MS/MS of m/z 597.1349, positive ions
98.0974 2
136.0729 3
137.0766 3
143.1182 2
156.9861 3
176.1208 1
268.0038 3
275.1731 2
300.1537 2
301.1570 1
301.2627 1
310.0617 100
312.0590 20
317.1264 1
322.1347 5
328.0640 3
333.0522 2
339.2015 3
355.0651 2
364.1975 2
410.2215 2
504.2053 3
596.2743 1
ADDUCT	[2M+Na]+
FORMULA	C13H15ClFNO3
FRAGMENTS	310.0617 C13H15ClFNNaO3+
SMILES	c1(Cl)cc(C(=O)N(CCC(=O)O)C(C)C)ccc1F
NAME	3-[1-(3-chloro-4-fluorophenyl)-N-(propan-2-yl)formamido]propanoic acid
INSTRUMENT	Bruker timsTOF Pro 2
COLLISION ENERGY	20/40/60 eV combined
CCS	278.7
